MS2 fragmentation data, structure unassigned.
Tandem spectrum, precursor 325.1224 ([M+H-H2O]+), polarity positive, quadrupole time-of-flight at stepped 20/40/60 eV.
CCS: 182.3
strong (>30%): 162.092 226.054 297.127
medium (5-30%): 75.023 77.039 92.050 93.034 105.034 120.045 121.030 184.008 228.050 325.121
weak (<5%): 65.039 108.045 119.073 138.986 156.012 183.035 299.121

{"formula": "C15H22N2O5S", "smiles": "CC(C)NS(=O)(=O)c1ccc(C(=O)NCC(C)(C)C(=O)O)cc1"}
